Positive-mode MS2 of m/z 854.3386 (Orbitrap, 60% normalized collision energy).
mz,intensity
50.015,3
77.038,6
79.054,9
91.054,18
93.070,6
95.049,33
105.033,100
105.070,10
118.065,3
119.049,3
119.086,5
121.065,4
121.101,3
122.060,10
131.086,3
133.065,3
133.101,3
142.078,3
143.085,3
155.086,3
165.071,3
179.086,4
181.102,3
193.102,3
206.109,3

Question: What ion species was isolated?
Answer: [M+H]+
Question: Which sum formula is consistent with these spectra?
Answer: C47H51NO14
Question: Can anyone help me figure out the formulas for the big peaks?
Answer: 105.033 C7H5O+; 95.049 C6H7O+; 91.054 C7H7+
Question: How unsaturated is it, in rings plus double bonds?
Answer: 23
